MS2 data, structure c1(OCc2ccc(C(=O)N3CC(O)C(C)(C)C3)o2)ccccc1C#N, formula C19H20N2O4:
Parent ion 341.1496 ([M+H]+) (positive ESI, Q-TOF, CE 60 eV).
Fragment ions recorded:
| m/z | intensidad | asignación |
| --- | --- | --- |
| 80.0257 | 0.88 | C5H4O+ |
| 81.0332 | 0.26 | C5H5O+ |
| 82.0656 | 0.17 | C5H8N+ |
| 98.0965 | 0.07 | C6H12N+ |
| 108.0209 | 1.00 | C6H4O2+ |
| 115.0542 | 0.14 |  |
| 170.0607 | 0.09 | C11H8NO+ |
| 194.1168 | 0.09 | C11H16NO2+ |
